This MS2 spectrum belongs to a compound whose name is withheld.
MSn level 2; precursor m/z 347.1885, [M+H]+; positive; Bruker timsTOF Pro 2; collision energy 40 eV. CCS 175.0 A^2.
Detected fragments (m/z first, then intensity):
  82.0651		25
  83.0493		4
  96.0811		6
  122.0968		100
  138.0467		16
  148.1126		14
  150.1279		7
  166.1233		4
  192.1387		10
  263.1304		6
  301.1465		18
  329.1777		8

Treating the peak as [M+H]+ leaves a neutral of 347.1885 - 1.0073 = 346.1812 Da.
46 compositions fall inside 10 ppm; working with C18H23FN4O2 (+2.1 ppm; RDBE 9).
Fragment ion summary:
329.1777 C18H22FN4O+, loss of water (H2O)
301.1465 C16H18FN4O+, loss of C2H6O
263.1304 C13H16FN4O+, loss of C5H8O
150.1279 C10H16N+, loss of C8H8FN3O2
148.1126 C10H14N+, loss of C8H10FN3O2
138.0467 C6H5FN3+, loss of C12H19NO2
122.0968 C8H12N+, loss of C10H12FN3O2
96.0811 C6H10N+, loss of C12H14FN3O2
82.0651 C5H8N+, loss of C13H16FN3O2
Cleaved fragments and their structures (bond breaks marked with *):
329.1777 *C1(CN2CCC(Cc3nc(-c4ccc(F)cn4)no3)CC2)CCC1
263.1304 *N1CCC(Cc2nc(-c3ccc(F)cn3)no2)CC1
150.1279 *C1CCN(CC2(*)CCC2)CC1
148.1126 *C1CCN(CC2(*)CCC2)CC1
Taken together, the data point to OC1(CN2CCC(Cc3nc(-c4ccc(F)cn4)no3)CC2)CCC1 (C18H23FN4O2).
